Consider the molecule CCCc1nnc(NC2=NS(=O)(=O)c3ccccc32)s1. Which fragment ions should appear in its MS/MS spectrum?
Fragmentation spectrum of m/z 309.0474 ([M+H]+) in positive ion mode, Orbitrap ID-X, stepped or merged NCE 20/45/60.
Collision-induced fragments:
59.9902; 4 | 68.0494; 4 | 84.9854; 6 C2HN2S+
85.0759; 4 | 117.0447; 4 C7H5N2+ | 120.0445; 8
127.0324; 10 C5H7N2S+ | 130.0401; 20 | 143.0510; 6 C5H9N3S+
170.9553; 4 | 184.0064; 12 | 208.0176; 9
230.9584; 4 | 250.0641; 3 | 309.0471; 100 C12H13N4O2S2+
